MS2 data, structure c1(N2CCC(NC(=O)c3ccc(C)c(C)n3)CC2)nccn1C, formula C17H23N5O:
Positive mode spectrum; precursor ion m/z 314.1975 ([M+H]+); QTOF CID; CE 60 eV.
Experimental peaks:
69.045 2 (C3H5N2+), 77.039 3 (C6H5+), 79.055 4, 81.045 2 (C4H5N2+), 82.053 3 (C4H6N2+), 83.061 4 (C4H7N2+), 96.056 3 (C4H6N3+), 106.066 10 (C7H8N+), 110.072 100 (C5H8N3+), 134.072 4 (C7H8N3+), 136.088 14 (C7H10N3+), 164.119 2 (C9H14N3+)
CCS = 178.4
